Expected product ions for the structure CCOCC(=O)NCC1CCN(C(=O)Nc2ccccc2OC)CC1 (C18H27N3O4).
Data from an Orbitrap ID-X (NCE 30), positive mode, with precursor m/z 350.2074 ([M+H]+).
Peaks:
idx,m/z,int %,Ion
1,44.0495,11,C2H6N+
2,72.0443,2,C3H6NO+
3,82.0650,4,C5H8N+
4,98.0963,5,C6H12N+
5,104.0705,2,C4H10NO2+
6,116.0705,30,C5H10NO2+
7,124.0757,2,C7H10NO+
8,142.0862,2,C7H12NO2+
9,153.1023,3,C8H13N2O+
10,181.0973,3,C9H13N2O2+
11,201.1598,6,C10H21N2O2+
12,227.1391,100,C11H19N2O3+
